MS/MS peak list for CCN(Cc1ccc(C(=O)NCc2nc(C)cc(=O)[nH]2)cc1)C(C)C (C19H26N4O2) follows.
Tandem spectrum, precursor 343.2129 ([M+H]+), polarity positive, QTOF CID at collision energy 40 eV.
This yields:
+++ (30-100%): m/z 138.0667 [C6H8N3O+] / 228.1139 [C13H14N3O+] / 238.0982 [C14H12N3O+]
++ (5-30%): m/z 105.0337 [C7H5O+] / 111.0556 [C5H7N2O+] / 118.0651 [C8H8N+] / 162.0919 [C10H12NO+] / 211.0877
CCS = 197.2
